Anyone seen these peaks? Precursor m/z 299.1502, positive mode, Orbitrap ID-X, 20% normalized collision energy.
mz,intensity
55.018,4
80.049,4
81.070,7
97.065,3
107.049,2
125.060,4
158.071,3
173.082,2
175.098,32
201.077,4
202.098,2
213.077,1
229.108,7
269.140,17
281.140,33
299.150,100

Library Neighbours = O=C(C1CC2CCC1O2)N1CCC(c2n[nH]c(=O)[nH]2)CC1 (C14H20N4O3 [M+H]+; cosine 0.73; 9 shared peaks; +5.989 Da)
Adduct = [M+H]+
Neutral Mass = 298.1430
Candidate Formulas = C16H18N4O2 (-0.2 ppm), C12H23FO7 (+0.5 ppm), C8H20ClFN8O (-1.1 ppm); 15 CHNOPSFCl formulas within 5 ppm
Formula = C16H18N4O2
Fragments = 281.140 C16H17N4O+, 269.140 C15H17N4O+, 175.098 C9H11N4+
Smiles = O=C(Nc1cnn(Cc2ccncc2)c1)C1CC12CCOC2
